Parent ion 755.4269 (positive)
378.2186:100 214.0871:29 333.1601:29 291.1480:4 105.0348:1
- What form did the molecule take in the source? [2M+H]+
- Which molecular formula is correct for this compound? C23H27N3O2
- Give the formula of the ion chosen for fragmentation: C46H55N6O4+
- How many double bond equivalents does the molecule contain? 12
- What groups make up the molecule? amide; tertiary amine; benzene ring
- Suggested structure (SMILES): Cc1cc(CN(C)C)cc(NC(=O)CCCc2ncc(-c3ccccc3)o2)c1
- Instrument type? Bruker timsTOF Pro 2
- Energy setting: stepped 20/40/60 eV
- CCS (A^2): 278.5
